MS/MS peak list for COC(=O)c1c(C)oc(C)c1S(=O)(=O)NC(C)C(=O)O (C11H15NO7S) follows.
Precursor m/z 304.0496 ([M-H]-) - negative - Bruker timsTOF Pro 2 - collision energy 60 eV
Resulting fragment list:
strong (>30%): 79.019
medium (5-30%): 79.981 153.056 88.040
weak (<5%): 93.034 94.042 78.012 63.963
